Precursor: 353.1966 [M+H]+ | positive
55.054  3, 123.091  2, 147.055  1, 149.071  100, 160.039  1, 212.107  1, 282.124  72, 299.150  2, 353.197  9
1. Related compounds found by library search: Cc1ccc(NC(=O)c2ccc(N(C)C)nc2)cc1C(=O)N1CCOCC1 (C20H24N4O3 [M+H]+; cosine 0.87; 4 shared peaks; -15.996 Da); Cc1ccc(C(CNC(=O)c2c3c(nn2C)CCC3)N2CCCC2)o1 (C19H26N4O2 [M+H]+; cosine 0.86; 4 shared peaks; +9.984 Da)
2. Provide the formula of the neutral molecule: C20H24N4O2
3. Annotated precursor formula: C20H25N4O2+
4. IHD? 11
5. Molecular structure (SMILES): Cc1ccc(C(=O)NCC2CC2)cc1NC(=O)c1cnn2c1CCCC2
6. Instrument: Orbitrap ID-X
7. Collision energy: NCE 20/30/60 merged
